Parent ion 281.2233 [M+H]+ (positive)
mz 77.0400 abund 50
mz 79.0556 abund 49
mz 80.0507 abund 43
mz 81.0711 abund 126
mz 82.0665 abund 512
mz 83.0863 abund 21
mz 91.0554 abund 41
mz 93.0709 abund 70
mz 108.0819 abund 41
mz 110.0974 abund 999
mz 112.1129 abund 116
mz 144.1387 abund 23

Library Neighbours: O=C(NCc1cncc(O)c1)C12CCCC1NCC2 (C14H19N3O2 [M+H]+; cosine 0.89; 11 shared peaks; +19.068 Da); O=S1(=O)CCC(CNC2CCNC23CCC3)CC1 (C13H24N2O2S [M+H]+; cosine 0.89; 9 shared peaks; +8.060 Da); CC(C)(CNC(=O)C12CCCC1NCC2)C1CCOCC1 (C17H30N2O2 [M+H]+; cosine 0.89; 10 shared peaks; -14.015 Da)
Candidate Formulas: C13H29FN2O3 (-0.7 ppm), C9H28N8S (+0.9 ppm), C16H28N2O2 (+3.4 ppm), C11H26F2N6 (-9.6 ppm); 6 CHNOPSFCl formulas within 10 ppm
Formula: C16H28N2O2
Smiles: COCCC1CCN(C(=O)C23CCCC2NCC3)CC1
Instrument: Bruker timsTOF Pro 2
Collision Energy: 60 eV
Ccs: 174.1
